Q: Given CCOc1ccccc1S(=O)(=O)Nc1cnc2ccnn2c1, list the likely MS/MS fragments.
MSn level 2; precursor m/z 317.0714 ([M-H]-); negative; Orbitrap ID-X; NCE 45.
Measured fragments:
strong (>30%): 197.0585 289.0392 [C12H9N4O3S-] 108.0210 223.0616 132.0434 [C6H4N4-]
medium (5-30%): 317.0702 [C14H13N4O3S-] 287.0238 [C12H7N4O3S-] 156.9957 [C6H5O3S-] 105.0326 196.0506 131.0357 [C6H3N4-] 207.0666 133.0512 [C6H5N4-] 155.9878 225.0773 196.0049
